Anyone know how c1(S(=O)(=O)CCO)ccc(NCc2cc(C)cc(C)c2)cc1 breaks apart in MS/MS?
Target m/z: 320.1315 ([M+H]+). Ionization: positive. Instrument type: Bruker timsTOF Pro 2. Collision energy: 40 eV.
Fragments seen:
strong (>30%): 210.1286 [C15H16N+] 196.1129 [C14H14N+] 119.0860 [C9H11+]
medium (5-30%): 214.0537 [C9H12NO3S+] 211.1352 196.0432 [C9H10NO2S+] 195.1070 181.0905 180.0823 170.0279 [C7H8NO2S+] 152.0172 [C7H6NOS+] 144.0448 118.0780 [C9H10+] 106.0656 [C7H8N+] 91.0547 [C7H7+]
